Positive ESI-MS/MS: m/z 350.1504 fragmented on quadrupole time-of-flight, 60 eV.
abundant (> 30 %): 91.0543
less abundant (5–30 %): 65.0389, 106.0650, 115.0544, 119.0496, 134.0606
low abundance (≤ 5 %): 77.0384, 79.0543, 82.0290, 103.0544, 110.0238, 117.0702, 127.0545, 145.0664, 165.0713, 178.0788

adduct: [M+H]+
formula: C20H19N3O3
smiles: Cc1ncoc1C(=O)N(Cc1ccccc1)Cc1cccc(C(N)=O)c1
